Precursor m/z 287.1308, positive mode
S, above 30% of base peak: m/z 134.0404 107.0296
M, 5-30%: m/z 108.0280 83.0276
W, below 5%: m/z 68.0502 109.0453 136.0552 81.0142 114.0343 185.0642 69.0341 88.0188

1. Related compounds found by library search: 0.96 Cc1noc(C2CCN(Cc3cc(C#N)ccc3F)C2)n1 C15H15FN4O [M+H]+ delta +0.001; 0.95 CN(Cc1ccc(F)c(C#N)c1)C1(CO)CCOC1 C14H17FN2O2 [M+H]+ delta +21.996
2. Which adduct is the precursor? [M+H]+
3. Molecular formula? C15H15FN4O
4. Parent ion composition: C15H16FN4O+
5. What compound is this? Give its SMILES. c1(CN2CCC(c3nc(C)no3)C2)cc(F)ccc1C#N
6. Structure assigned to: 4-fluoro-2-{[3-(3-methyl-1,2,4-oxadiazol-5-yl)pyrrolidin-1-yl]methyl}benzonitrile
7. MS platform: Bruker timsTOF Pro 2
8. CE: 60 eV
9. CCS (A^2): 165.2
